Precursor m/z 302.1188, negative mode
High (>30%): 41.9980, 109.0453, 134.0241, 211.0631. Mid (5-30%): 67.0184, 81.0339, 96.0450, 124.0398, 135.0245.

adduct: [M-H]-
formula: C17H18FNO3
fragments: 134.0241 C7H4NO2-; 109.0453 C7H6F-; 41.9980 CNO-
diagnostic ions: 41.9980 = cyanate
rdbe: 9
smiles: O=C(Cc1ccc(F)cc1)NCC(O)(c1ccco1)C1CC1
instrument: Orbitrap ID-X
collision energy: NCE 60
